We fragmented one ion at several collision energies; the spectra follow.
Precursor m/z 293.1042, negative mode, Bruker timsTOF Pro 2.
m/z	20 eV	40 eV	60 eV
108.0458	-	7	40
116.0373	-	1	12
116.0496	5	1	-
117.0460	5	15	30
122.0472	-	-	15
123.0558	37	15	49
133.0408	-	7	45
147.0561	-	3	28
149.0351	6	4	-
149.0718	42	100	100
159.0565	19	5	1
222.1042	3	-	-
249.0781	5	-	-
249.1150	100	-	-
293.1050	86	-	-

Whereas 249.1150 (C15H13N4-) is the most intense fragment under gentle conditions, 149.0718 (C8H9N2O-) prevails under harsh ones.
- Which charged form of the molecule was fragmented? [M-H]-
- Give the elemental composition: C16H14N4O2
- Tentative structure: N1(C(=O)c2cccc3cn[nH]c23)CCOc2nc(C)ccc21
- Compound: 7-{6-methyl-1H,2H,3H-pyrido[2,3-b][1,4]oxazine-1-carbonyl}-1H-indazole
